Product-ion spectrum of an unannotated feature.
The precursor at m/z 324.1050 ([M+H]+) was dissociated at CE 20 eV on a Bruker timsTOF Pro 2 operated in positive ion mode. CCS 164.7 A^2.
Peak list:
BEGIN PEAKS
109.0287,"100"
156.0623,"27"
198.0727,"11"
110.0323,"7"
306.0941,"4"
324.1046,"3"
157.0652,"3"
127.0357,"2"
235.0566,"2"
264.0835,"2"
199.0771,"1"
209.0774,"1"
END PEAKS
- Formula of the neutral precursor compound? C16H15F2NO4
- What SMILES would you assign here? Cc1occc1C(=O)N(CCC(=O)O)Cc1cccc(F)c1F
